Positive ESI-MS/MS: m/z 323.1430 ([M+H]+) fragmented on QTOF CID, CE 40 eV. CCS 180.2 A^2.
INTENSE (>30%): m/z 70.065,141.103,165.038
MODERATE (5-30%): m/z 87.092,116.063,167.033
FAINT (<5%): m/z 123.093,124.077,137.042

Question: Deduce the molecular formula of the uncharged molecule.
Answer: C16H22N2O3S
Question: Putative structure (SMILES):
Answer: NC1CCN(C(=O)CCS(=O)(=O)c2ccc3c(c2)CCC3)C1
